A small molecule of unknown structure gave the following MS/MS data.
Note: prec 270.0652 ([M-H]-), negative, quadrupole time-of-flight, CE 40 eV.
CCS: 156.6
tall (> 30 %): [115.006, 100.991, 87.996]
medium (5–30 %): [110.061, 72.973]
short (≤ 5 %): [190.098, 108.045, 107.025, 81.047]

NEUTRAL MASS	271.0724
PRECURSOR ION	C11H13ClN3O3-
FRAGMENTS	115.006 C4H4ClN2-; 110.061 C6H8NO-; 100.991 C3H2ClN2-
FORMULA	C11H14ClN3O3
RDBE	6
GROUPS	carboxylic acid; amide; piperidine; pyrazole; aryl chloride
SMILES	Cn1ncc(Cl)c1C(=O)N1CCCCC1C(=O)O
NAME	1-(4-chloro-1-methyl-1H-pyrazole-5-carbonyl)piperidine-2-carboxylic acid
